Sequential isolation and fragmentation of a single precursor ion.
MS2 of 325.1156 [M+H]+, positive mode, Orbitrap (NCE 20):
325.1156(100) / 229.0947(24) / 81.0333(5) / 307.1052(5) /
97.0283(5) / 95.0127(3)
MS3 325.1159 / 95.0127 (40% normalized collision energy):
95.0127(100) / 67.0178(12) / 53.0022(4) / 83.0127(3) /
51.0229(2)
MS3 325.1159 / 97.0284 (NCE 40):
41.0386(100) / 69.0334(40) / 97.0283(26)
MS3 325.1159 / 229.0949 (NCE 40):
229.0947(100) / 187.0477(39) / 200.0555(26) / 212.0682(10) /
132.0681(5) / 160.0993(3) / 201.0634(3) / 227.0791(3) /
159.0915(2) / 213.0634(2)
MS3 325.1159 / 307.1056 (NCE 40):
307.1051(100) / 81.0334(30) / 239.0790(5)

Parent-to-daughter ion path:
C16H16F3N2O2+, minus C11H13F3N2 gives C5H3O2+
C16H16F3N2O2+, minus C11H11F3N2 gives C5H5O2+
C16H16F3N2O2+, minus C5H4O2 gives C11H12F3N2+
C16H16F3N2O2+, minus H2O gives C16H14F3N2O+
What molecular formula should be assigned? C16H15F3N2O2
Annotated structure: O=C(Nc1cc(C(F)(F)F)ccc1N1CCCC1)c1ccco1
